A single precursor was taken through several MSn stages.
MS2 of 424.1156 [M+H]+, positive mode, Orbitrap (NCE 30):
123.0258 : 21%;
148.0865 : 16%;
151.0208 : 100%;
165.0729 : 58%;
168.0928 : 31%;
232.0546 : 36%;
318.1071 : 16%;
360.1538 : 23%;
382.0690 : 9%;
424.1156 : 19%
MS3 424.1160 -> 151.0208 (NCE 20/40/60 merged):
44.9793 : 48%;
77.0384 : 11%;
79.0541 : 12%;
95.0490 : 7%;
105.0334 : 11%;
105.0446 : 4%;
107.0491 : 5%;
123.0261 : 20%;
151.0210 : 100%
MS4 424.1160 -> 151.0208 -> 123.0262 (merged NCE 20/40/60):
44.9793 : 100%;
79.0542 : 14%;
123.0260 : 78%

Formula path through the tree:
C19H23FN3O3S2+ -(C11H16FN3O2S)-> C8H7OS+ -(CO)-> C7H7S+
{"formula": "C19H22FN3O3S2", "smiles": "CC(C)Sc1ccc(CC(=O)Nc2cc3c(cc2F)N(C)S(=O)(=O)N3C)cc1"}
